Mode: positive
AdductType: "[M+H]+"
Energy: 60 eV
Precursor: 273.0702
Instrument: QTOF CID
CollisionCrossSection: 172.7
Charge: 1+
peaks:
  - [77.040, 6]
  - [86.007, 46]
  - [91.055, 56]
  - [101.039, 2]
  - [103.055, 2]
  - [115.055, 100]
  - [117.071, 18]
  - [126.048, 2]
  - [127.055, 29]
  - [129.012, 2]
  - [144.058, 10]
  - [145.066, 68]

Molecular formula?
C14H12N2O2S
Annotated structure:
Cc1c(CNC(=O)c2cncs2)oc2ccccc12
